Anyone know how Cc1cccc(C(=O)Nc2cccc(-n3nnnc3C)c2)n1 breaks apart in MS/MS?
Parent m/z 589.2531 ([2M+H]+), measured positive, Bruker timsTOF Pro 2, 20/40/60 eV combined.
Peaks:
mz,intensity,formula
92.0501,39,C6H6N+
120.0465,5,
249.1137,24,
250.0959,5,
252.1136,19,
267.1237,6,
295.1309,100,C15H15N6O+
Collision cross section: 256.6
